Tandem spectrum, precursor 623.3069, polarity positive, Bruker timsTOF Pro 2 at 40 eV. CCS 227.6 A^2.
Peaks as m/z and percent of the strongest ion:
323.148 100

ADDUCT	[2M+Na]+
FORMULA	C16H20N4O2
FRAGMENTS	323.148 C16H20N4NaO2+
RDBE	9
